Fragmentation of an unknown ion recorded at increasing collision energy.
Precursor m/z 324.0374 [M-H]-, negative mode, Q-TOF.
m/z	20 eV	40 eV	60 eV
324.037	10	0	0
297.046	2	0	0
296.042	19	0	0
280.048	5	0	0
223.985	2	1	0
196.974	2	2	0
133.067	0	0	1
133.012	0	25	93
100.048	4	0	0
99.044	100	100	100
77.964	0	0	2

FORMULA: C14H15NO4S2
SMILES: CC1(C)CN(S(=O)(=O)c2csc3ccccc23)C1C(=O)O
